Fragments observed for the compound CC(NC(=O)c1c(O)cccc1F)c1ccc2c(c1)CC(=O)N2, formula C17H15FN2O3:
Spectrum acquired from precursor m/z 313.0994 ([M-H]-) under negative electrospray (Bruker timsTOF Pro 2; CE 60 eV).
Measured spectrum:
mz,intensity,formula
111.025,100,C6H4FO-
91.020,46,
157.053,23,C10H7NO-
158.061,23,C10H8NO-
